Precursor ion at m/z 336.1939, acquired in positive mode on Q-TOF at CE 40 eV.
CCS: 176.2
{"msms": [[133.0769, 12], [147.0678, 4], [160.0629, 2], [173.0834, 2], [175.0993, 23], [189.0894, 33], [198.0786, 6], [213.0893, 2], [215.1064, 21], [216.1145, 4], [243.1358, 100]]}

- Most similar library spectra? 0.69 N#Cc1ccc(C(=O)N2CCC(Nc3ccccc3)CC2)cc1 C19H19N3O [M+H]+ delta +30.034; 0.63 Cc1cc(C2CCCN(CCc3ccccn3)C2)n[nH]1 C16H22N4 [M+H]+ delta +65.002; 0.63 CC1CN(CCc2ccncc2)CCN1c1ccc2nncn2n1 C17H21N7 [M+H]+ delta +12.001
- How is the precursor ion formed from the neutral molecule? [M+H]+
- Top-ranked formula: C18H21N7
- MS2 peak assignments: 243.1358 C12H15N6+; 215.1064 C10H11N6+; 189.0894 C8H9N6+; 175.0993 C9H11N4+; 133.0769 C8H9N2+
- Annotation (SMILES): Nc1nc(N2CCCC(Nc3ccccc3)C2)cc(-n2cccn2)n1
- Name: 4-[3-(phenylamino)piperidin-1-yl]-6-(1H-pyrazol-1-yl)pyrimidin-2-amine
